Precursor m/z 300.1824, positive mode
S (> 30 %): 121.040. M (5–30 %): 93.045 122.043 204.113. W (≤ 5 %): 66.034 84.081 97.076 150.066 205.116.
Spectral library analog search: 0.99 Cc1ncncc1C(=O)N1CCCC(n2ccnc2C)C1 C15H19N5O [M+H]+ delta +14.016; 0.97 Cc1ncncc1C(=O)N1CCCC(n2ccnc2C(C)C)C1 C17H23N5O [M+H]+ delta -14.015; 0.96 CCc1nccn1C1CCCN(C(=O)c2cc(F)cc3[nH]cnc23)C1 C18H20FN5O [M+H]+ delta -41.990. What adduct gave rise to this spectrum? [M+H]+. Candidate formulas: C8H23ClFN9 (+0.8 ppm), C16H21N5O (+1.7 ppm), C16H29NS2 (+3.3 ppm), C9H26N5O4P (+9.6 ppm); 17 CHNOPSFCl formulas within 10 ppm. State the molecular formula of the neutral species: C16H21N5O. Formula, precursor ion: C16H22N5O+. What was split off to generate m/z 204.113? C5H8N2. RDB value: 9. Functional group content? amide; piperidine; imidazole; pyrimidine. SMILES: CCc1nccn1C1CCCN(C(=O)c2cncnc2C)C1. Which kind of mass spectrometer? Bruker timsTOF Pro 2. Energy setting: 40 eV. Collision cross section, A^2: 173.6.
